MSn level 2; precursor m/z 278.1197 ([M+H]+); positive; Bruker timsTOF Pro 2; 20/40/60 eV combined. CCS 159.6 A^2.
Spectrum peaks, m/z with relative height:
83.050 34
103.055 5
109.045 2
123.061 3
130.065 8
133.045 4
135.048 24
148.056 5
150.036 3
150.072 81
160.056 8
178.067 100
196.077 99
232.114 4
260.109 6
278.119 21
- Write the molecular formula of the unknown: C15H16FNO3
- Structure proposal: O=C(O)C1Cc2cc(F)ccc2N(C(=O)C2CCC2)C1
